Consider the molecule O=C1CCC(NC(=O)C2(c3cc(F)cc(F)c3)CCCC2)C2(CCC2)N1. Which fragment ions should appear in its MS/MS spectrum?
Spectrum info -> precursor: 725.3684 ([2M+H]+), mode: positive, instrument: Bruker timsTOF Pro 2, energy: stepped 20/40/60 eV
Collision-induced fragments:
127.0352/3 <C7H5F2+>,137.1076/2 <C8H13N2+>,138.0918/14 <C8H12NO+>,155.1181/17 <C8H15N2O+>,181.0829/30 <C11H11F2+>,363.1879/100 <C20H25F2N2O2+>
CCS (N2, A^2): 264.6
